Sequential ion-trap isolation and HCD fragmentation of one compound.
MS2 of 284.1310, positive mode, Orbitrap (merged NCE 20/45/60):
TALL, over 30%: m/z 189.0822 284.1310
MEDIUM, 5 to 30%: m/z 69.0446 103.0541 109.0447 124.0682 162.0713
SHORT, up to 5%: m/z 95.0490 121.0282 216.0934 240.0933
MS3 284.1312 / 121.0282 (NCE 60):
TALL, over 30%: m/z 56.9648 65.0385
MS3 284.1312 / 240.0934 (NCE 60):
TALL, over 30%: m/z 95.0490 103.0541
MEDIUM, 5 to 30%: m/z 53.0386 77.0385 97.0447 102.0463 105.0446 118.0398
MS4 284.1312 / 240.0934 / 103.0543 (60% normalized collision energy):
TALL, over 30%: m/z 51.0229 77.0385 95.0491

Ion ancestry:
C15H15FN5+, minus CH4N2 gives C14H11FN3+, minus C6H4FN3 gives C8H7+
Q: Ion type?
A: [M+H]+
Q: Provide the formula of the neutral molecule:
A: C15H14FN5
Q: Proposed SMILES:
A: CCc1cc(Nc2cc(-n3ccnc3)ncn2)ccc1F
